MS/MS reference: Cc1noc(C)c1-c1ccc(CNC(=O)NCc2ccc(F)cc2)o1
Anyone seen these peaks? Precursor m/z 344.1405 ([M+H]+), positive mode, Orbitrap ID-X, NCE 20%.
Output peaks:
BEGIN PEAKS
	m/z 219.077 intensity 3 ann C11H11N2O3+
	m/z 193.097 intensity 24 ann C10H13N2O2+
	m/z 176.071 intensity 100 ann C10H10NO2+
	m/z 165.055 intensity 2
	m/z 164.071 intensity 36 ann C9H10NO2+
	m/z 136.076 intensity 4 ann C8H10NO+
	m/z 122.060 intensity 2 ann C7H8NO+
END PEAKS
